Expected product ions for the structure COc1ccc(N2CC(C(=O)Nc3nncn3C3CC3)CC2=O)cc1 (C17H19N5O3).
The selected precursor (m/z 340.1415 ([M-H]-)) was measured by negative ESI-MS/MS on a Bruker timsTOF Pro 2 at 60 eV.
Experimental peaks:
83.036, 100.0 C2H3N4-
95.025, 14.3 C4H3N2O-
96.009, 13.8 C4H2NO2-
107.038, 18.0 C4H3N4-
109.015, 18.4 C3HN4O-
121.052, 34.6 C5H5N4-
122.012, 29.8
123.020, 90.3 C5H3N2O2-
134.025, 88.9 C7H4NO2-
137.047, 14.4 C5H5N4O-
161.048, 44.7 C7H5N4O-
189.043, 17.0 C8H5N4O2-
CCS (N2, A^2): 188.3
